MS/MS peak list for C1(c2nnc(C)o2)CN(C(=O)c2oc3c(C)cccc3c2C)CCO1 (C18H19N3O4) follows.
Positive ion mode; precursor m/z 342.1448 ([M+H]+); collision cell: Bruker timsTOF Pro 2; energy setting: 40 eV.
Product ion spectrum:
strong (>30%): 173.0605 [C11H9O2+]
medium (5-30%): 115.0549 [C9H7+] 117.0706 [C9H9+] 168.0772 [C7H10N3O2+]
weak (<5%): 91.0548 99.0559 [C4H7N2O+] 145.0655 [C10H9O+] 216.1029 [C13H14NO2+]
